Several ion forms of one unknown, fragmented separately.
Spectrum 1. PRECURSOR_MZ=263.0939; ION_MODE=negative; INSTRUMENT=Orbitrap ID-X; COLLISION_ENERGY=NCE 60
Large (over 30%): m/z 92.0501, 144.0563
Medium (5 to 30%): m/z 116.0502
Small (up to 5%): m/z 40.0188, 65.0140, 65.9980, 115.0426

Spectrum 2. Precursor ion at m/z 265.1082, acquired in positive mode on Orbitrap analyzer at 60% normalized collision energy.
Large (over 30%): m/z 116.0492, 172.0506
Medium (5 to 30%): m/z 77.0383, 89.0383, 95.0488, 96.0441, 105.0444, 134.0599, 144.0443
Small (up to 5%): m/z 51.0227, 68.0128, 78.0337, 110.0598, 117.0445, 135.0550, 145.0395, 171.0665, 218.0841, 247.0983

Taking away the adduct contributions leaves 264.1012 from 263.0939 as [M-H]-, 264.1009 from 265.1082 as [M+H]+.
formula: C15H12N4O
fragments: from the [M+H]+ precursor, 247.0983 C15H11N4+; 172.0506 C9H6N3O+; 77.0383 C6H5+
smiles: O=C(Nc1ccccc1)c1cn[nH]c1-c1ccccn1
